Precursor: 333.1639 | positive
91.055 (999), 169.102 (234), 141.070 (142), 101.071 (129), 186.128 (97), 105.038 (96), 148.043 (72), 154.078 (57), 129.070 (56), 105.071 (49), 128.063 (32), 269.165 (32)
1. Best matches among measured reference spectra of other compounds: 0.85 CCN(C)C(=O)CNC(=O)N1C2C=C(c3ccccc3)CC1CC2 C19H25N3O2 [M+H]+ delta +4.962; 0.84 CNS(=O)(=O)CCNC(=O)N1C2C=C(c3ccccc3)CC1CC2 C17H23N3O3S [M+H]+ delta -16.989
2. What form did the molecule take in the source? [M+H]+
3. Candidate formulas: C16H18F2N6 (+1.6 ppm), C18H24N2O2S (+2.3 ppm), C23H21FO (-3.1 ppm); 53 CHNOPSFCl formulas within 10 ppm
4. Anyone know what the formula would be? C18H24N2O2S
5. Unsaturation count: 8
6. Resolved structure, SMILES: CC(CS(C)=O)NC(=O)N1C2C=C(c3ccccc3)CC1CC2
7. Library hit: N-(1-methanesulfinylpropan-2-yl)-3-phenyl-8-azabicyclo[3.2.1]oct-2-ene-8-carboxamide
8. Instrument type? Bruker timsTOF Pro 2
9. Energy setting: 40 eV
10. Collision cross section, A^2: 182.1
